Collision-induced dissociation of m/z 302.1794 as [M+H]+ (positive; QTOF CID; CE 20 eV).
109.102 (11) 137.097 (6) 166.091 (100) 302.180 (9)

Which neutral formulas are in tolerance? C10H22F3N5O2 (-1.4 ppm), C15H27NO3S (+3.2 ppm), C12H25F2NO5 (+6.8 ppm), C8H24FN7O2S (+8.3 ppm), C10H25F2N5OS (-8.8 ppm); 12 CHNOPSFCl formulas within 10 ppm. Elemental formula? C15H27NO3S. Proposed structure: CCS(=O)(=O)CC(C)N(C)C(=O)CC1CC2CCC1C2. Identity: 2-{bicyclo[2.2.1]heptan-2-yl}-N-[1-(ethanesulfonyl)propan-2-yl]-N-methylacetamide.
